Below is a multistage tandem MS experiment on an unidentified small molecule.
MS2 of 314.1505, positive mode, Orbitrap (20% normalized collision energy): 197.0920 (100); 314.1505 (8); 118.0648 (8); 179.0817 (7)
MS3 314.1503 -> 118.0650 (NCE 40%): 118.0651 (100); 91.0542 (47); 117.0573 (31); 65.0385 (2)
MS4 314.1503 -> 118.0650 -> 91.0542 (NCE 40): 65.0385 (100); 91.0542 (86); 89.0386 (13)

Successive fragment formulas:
C17H20N3O3+ -(C9H12N2O3)-> C8H8N+ -(CHN)-> C7H7+
Adduct	[M+H]+
Formula	C17H19N3O3
Smiles	CC1Cc2c(C(=O)N3Cc4ccccc4CO3)n[nH]c2C(C)O1
